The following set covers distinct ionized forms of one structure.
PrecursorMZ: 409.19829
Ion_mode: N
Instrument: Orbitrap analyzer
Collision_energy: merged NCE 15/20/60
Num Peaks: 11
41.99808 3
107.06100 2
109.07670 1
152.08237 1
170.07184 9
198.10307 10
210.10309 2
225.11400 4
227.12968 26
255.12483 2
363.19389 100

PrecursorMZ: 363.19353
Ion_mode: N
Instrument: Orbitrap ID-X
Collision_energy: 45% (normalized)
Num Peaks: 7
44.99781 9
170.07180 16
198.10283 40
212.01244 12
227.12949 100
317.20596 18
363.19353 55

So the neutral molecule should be 364.2001 from 409.19829 as [M+HCOO]-, 364.2008 from 363.19353 as [M-H]-.
Formula	C20H24N6O
Fragments	from the [M-H]- precursor, 227.12949 C13H15N4-; 198.10283 C12H12N3-; 170.07180 C10H8N3-
Smiles	CC(C)(C(=O)N1CCC(c2nc(-c3ccccc3)n[nH]2)CC1)c1cnc[nH]1
